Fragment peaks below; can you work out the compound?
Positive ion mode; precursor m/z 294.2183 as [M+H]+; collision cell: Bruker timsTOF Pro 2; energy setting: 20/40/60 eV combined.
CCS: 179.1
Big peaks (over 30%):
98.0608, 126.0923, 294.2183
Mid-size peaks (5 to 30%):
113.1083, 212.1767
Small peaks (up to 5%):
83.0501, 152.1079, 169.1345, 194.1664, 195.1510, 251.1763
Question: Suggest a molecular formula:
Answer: C16H27N3O2
Question: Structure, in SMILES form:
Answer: N1(C(=O)C2CC2C)CCN(CCNC(=O)C2CCC2)CC1
